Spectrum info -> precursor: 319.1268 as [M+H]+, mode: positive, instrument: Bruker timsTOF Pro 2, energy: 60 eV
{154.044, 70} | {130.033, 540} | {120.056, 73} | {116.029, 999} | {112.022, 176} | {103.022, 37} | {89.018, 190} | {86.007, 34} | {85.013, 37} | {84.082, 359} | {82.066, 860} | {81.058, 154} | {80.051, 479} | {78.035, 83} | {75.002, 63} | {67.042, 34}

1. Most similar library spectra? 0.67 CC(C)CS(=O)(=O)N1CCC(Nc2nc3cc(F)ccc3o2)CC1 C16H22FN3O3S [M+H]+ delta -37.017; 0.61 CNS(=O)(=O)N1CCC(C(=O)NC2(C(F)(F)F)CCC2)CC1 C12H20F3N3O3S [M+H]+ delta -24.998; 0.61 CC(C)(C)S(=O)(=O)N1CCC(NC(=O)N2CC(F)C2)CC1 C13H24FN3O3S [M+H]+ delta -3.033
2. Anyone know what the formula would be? C12H22N4O2S2
3. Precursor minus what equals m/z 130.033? C7H15N3OS
4. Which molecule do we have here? N-(3-methyl-1,2,4-thiadiazol-5-yl)-1-(2-methylpropane-2-sulfonyl)piperidin-4-amine
5. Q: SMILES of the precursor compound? Cc1nsc(NC2CCN(S(=O)(=O)C(C)(C)C)CC2)n1
